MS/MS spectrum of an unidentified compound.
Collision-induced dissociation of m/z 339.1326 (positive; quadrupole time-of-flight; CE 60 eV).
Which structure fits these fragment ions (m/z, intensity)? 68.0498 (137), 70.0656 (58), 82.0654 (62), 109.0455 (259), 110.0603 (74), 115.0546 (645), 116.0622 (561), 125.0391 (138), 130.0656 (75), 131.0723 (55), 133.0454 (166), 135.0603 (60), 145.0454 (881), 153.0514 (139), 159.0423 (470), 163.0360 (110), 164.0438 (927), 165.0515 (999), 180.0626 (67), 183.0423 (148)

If [M+H]+ is correct, the neutral compound is 339.1326 - 1.0073 = 338.1253 Da.
Mass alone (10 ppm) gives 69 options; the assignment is C17H17F3N2O2, error +3.3 ppm, RDBE 9.
Fragment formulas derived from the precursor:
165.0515 C10H7F2+, loss of C7H11FN2O2
159.0423 C8H6F3+, loss of C9H12N2O2
133.0454 C9H6F+, loss of C8H12F2N2O2
116.0622 C9H8+, loss of C8H10F3N2O2
115.0546 C9H7+, loss of C8H11F3N2O2
Fragment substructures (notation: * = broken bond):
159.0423 *C(*)c1ccc(C(F)(F)F)cc1
116.0622 *c1ccc(C2CC2*)cc1
115.0546 *c1ccc(C2CC2*)cc1
The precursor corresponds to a C17H17F3N2O2 species with structure c1cc(C(F)(F)F)ccc1C1CC1NC(=O)Cc1c(C)noc1C.
